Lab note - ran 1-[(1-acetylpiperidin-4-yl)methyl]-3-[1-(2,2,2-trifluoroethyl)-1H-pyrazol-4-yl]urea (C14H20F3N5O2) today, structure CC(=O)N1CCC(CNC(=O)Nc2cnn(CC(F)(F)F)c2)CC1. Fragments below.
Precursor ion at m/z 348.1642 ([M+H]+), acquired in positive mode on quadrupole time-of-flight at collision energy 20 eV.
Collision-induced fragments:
ion 140.1074: 25
ion 141.1031: 81
ion 157.1340: 108
ion 166.0591: 240
ion 183.1132: 1000
ion 306.1543: 21
ion 348.1646: 677
Collision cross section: 177.4
